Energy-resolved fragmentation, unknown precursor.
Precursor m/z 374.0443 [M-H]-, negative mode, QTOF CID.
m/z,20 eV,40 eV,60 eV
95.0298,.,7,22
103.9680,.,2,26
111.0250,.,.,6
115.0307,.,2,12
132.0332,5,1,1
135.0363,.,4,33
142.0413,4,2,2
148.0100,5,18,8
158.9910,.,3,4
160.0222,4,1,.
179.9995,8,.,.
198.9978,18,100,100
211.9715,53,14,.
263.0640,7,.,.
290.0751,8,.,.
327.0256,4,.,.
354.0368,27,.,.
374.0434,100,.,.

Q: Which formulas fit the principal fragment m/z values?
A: 354.0368 C17H12N3O2S2-, 95.0298 C6H4F-
Q: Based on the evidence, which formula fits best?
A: C17H14FN3O2S2
Q: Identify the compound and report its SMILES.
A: c1ccc(S(=O)(=O)Nc2nnc(C3(c4ccccc4)CC3)s2)c(F)c1
